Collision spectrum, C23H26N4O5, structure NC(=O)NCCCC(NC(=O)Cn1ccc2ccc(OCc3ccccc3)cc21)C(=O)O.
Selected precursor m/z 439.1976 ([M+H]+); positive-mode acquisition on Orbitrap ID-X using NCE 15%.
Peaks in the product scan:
422.1708 100 C23H24N3O5+
236.1064 10 C16H14NO+
116.0699 9 C5H10NO2+
439.1979 6 C23H27N4O5+
378.1795 5 C22H24N3O3+
376.1635 4 C22H22N3O3+
